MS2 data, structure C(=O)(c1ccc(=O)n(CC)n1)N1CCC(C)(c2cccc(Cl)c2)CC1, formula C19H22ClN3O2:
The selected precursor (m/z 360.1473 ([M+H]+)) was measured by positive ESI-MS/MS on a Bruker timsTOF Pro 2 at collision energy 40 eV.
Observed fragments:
over 30%	123.0198; 151.0508 [C7H7N2O2+]
5 to 30%	95.0136; 95.0252; 151.0322 [C9H8Cl+]; 165.0472 [C10H10Cl+]; 210.1053 [C12H17ClN+]; 332.1175 [C17H19ClN3O2+]; 360.1474 [C19H23ClN3O2+]
up to 5%	116.0637 [C9H8+]; 193.0779 [C12H14Cl+]; 194.0734 [C11H13ClN+]; 208.0886 [C12H15ClN+]
